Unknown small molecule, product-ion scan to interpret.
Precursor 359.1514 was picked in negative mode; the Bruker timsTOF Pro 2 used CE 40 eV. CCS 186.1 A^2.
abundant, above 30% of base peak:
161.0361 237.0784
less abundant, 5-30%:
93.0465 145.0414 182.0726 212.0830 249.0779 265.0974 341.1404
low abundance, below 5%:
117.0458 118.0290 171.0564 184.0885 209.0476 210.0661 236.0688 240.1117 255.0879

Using [M-H]-, the arithmetic 359.1514 + 1.0073 gives 360.1587 Da for M.
formula_candidates=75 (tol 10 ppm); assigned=C21H20N4O2; error=+0.1 ppm; rdbe=14
Fragment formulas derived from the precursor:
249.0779 C14H9N4O-, loss of C7H10O
237.0784 C13H9N4O-, loss of C8H10O
161.0361 C8H5N2O2-, loss of C13H14N2
145.0414 C8H5N2O-, loss of C13H14N2O
93.0465 C5H5N2-, loss of C16H14N2O2
Structural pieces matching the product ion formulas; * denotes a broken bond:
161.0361 *NC(=O)c1ccccc1NC(*)=O
145.0414 *CNC(=O)c1ccccc1N*
93.0465 *c1cnc(C)cn1
Conclusion: 5-methyl-N-{2-[(2-phenylethyl)carbamoyl]phenyl}pyrazine-2-carboxamide, C21H20N4O2, Cc1cnc(C(=O)Nc2ccccc2C(=O)NCCc2ccccc2)cn1.
